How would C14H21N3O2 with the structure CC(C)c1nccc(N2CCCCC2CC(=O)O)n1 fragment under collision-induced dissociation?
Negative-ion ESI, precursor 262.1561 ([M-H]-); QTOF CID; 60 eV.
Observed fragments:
m/e | norm. int. | Ion
92.0255 | 12 | C4H2N3-
94.0415 | 6 | C4H4N3-
121.0628 | 2 | C6H7N3-
121.0777 | 4 | 
134.0716 | 3 | C7H8N3-
136.0881 | 100 | C7H10N3-
162.1016 | 2 | C9H12N3-
